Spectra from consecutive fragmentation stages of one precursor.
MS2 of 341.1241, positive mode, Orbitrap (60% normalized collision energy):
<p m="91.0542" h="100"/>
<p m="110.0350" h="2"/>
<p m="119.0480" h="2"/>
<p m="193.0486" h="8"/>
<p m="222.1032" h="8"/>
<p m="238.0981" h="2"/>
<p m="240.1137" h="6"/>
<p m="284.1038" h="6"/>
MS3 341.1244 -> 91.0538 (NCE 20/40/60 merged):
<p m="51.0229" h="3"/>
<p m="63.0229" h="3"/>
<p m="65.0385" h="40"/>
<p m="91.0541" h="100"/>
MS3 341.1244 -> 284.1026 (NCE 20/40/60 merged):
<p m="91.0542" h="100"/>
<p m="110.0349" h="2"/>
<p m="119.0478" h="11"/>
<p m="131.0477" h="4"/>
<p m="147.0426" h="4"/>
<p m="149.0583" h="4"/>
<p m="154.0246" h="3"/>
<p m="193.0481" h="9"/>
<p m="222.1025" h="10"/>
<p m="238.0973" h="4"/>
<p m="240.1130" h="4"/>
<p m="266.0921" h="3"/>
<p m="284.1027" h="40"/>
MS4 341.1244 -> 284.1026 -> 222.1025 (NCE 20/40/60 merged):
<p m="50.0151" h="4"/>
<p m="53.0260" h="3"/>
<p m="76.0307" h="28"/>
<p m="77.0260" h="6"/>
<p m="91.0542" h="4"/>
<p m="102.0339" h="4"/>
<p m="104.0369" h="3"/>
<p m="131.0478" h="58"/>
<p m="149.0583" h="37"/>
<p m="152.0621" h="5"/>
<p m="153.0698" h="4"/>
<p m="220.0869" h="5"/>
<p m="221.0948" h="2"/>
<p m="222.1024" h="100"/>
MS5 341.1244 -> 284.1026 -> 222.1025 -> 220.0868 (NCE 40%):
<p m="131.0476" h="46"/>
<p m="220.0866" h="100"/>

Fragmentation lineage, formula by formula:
C17H17N4O4+ -(C10H10N4O4)-> C7H7+
Precursor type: [M+H]+
Determine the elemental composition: C17H16N4O4
Structure, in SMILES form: O=C(O)CNC(=O)c1c(=O)cc(CCc2ccccc2)n2[nH]cnc12
Substance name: Enarodustat
